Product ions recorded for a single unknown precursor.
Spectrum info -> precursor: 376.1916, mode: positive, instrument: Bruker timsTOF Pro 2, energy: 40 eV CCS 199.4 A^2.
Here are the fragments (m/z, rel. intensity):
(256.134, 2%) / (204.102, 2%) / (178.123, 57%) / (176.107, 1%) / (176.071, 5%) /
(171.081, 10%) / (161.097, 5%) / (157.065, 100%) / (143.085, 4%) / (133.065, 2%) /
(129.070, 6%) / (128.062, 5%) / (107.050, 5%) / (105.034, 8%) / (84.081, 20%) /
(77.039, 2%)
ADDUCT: [M+H]+
FORMULA: C24H25NO3
SMILES: O=C(CCc1ccc(-c2ccccc2)o1)N1CCC(c2ccc(O)cc2)CC1
